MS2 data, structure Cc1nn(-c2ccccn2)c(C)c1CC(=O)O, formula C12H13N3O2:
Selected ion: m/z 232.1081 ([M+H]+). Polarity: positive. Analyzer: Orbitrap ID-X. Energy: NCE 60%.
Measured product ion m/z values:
51.023/0.19,78.034/0.62 "C5H4N+"
82.065/0.06,96.044/1.00
109.076/0.06 "C6H9N2+",117.057/0.07
118.065/0.06,119.060/0.07 "C7H7N2+"
131.060/0.26,143.073/0.06
144.081/0.23,145.076/0.61
146.084/0.06,159.092/0.27
168.068/0.11 "C11H8N2+",169.076/0.27 "C11H9N2+"
170.071/0.11 "C10H8N3+",171.079/0.07 "C10H9N3+"
172.087/0.06 "C10H10N3+",186.103/0.41 "C11H12N3+"
